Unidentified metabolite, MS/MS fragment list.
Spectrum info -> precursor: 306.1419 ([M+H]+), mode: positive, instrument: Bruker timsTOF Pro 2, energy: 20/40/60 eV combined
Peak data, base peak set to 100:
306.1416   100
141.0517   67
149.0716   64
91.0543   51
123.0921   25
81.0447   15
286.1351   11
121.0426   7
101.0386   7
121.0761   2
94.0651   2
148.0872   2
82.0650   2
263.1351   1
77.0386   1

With [M+H]+ as the ion type, we get M = 306.1419 - 1.0073 = 305.1346.
Elemental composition C16H17F2N3O (+2.1 ppm, RDBE 9), picked from 26 formulas within 10 ppm.
Here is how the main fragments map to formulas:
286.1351 C16H17FN3O+, loss of hydrogen fluoride (FH)
149.0716 C8H9N2O+, loss of C8H9F2N
141.0517 C8H7F2+, loss of C8H11N3O
123.0921 C7H11N2+, loss of C9H7F2NO
101.0386 C8H5+, loss of C8H13F2N3O
91.0543 C7H7+, loss of C9H11F2N3O; benzyl/tropylium
81.0447 C4H5N2+, loss of C12H13F2NO
Structural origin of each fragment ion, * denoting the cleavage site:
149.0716 *C(=O)c1cnn2c1CCCC2
141.0517 *Cc1ccc(C(F)F)cc1
123.0921 *c1cnn2c1CCCC2
91.0543 *Cc1ccc(*)cc1
Hence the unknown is c1nn2c(c1C(=O)NCc1ccc(C(F)F)cc1)CCCC2, corresponding to C16H17F2N3O.
A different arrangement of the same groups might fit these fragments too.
